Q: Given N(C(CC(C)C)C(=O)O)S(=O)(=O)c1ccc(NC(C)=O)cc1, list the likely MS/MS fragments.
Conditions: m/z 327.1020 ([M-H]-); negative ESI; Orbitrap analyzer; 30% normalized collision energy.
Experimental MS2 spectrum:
small peaks [up to 5%] | 64.9699 150.0555 327.1012
mid-size peaks [5 to 30%] | 134.0607
big peaks [over 30%] | 198.0224 213.0333
